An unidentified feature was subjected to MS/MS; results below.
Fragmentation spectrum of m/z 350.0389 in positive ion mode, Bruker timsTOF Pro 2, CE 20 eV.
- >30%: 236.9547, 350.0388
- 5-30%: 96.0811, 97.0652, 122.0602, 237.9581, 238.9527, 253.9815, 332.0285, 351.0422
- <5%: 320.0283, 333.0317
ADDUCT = [M+H]+
NEUTRAL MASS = 349.0314
PRECURSOR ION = C16H17BrNO3+
FRAGMENTS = 332.0285 C16H15BrNO2+, 236.9547 C10H6BrO2+, 97.0652 C6H9O+
NEUTRAL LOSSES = H2O (water) to 332.0285
FORMULA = C16H16BrNO3
RDBE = 9
GROUPS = amide, benzene ring, furan, aryl bromide
SMILES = c1(C)c(C(=O)NC2CCOC2C=C)oc2ccc(Br)cc12
NAME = rac-5-bromo-N-[(2R,3S)-2-ethenyloxolan-3-yl]-3-methyl-1-benzofuran-2-carboxamide
